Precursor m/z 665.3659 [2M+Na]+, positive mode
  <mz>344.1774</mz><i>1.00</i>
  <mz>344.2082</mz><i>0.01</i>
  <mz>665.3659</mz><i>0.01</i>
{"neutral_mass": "321.1875", "formula": "C17H27N3OS", "fragments": "344.1774 C17H27N3NaOS+", "instrument": "Bruker timsTOF Pro 2", "collision_energy": "20 eV", "ccs": "256.6"}
